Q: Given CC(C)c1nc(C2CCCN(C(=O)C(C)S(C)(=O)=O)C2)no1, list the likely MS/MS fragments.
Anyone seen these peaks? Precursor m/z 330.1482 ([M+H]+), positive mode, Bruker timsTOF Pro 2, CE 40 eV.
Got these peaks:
m/z 83.073 (I=12) C5H9N+ | m/z 108.068 (I=6) C6H8N2+ | m/z 109.077 (I=9) C6H9N2+ | m/z 124.087 (I=12) C6H10N3+ | m/z 125.095 (I=7) C8H13O+ | m/z 126.103 (I=100) C6H12N3+ | m/z 152.083 (I=8) C7H10N3O+ | m/z 166.098 (I=10) C8H12N3O+
m/z 167.105 (I=6) | m/z 180.114 (I=7) C9H14N3O+ | m/z 196.145 (I=36) C10H18N3O+
